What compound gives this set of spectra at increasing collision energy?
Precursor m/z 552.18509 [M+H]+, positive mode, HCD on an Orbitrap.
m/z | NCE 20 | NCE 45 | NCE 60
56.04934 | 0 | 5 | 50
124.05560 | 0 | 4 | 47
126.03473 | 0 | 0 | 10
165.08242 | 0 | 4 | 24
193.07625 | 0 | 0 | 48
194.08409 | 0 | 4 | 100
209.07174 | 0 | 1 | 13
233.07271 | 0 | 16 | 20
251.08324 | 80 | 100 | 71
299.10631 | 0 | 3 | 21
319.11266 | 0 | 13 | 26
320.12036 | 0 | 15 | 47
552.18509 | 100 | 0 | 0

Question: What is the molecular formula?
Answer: C31H23F2N5O3
Question: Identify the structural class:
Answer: Benzene and substituted derivatives / Anilides
Question: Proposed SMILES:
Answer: c1ccccc1-c1c[nH]c2nccc(Oc3ccc(NC(=O)c4c(C)n(C)n(-c5ccc(F)cc5)c4=O)cc3F)c12
